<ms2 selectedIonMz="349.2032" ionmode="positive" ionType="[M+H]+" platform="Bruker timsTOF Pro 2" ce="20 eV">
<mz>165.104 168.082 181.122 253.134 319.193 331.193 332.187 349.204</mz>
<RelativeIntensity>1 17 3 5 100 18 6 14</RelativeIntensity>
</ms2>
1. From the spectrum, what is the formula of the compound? C21H24N4O
2. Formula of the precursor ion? C21H25N4O+
3. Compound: (2R,3S)-2-(1,3-dimethyl-1H-pyrazol-4-yl)-N-{[3-(pyridin-2-yl)phenyl]methyl}oxolan-3-amine
4. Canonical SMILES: Cc1nn(C)cc1C1OCCC1NCc1cccc(-c2ccccn2)c1
